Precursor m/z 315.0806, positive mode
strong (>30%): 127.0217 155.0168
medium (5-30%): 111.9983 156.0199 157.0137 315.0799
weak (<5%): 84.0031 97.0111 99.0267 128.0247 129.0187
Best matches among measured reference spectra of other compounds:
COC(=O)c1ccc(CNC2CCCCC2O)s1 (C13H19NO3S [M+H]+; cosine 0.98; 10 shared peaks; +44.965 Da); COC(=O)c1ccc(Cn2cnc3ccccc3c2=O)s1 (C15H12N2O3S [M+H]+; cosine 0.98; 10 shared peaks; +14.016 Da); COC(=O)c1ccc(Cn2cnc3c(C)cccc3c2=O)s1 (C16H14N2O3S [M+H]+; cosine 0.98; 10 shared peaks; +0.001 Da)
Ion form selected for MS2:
[M+H]+
Monoisotopic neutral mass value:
314.0725
Candidate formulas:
C9H14N8OS2 (+0.4 ppm), C16H14N2O3S (+2.6 ppm), C11H14F4N2O2S (+6.7 ppm), C13H18N2O3S2 (-8.2 ppm); 68 CHNOPSFCl formulas within 10 ppm
Composition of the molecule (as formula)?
C16H14N2O3S
Assign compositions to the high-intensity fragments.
155.0168 C7H7O2S+, 127.0217 C6H7OS+, 111.9983 C5H4OS+, 99.0267 C5H7S+, 97.0111 C5H5S+, 84.0031 C4H4S+
Rings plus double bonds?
11
Enter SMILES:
O(C)C(=O)c1ccc(Cn2cnc3ccc(C)cc3c2=O)s1
Compound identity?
methyl 5-[(6-methyl-4-oxo-3,4-dihydroquinazolin-3-yl)methyl]thiophene-2-carboxylate
Which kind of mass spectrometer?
Bruker timsTOF Pro 2
Energy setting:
stepped 20/40/60 eV
Collision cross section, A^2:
176.2
